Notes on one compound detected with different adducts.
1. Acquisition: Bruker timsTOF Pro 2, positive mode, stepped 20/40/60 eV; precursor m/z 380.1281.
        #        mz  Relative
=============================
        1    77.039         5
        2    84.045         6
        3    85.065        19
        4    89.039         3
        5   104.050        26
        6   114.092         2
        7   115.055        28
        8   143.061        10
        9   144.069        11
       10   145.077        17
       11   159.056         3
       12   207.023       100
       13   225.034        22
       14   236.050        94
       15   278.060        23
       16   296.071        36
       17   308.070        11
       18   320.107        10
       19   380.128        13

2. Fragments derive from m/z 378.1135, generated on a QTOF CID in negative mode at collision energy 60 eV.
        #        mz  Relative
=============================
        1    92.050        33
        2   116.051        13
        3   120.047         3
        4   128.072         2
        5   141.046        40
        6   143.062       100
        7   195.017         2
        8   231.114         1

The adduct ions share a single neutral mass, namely 379.1208 from 380.1281 as [M+H]+, 379.1208 from 378.1135 as [M-H]-.
1. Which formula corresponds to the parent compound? C17H21N3O5S
2. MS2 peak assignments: from the [M+H]+ precursor, 296.071 C12H14N3O4S+, 278.060 C12H12N3O3S+, 236.050 C10H10N3O2S+, 104.050 C7H6N+, 85.065 C5H9O+
3. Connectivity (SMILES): O=C(O)CCN(C1CCOCC1)S(=O)(=O)c1cnn(-c2ccccc2)c1
4. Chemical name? 3-[N-(oxan-4-yl)-1-phenyl-1H-pyrazole-4-sulfonamido]propanoic acid
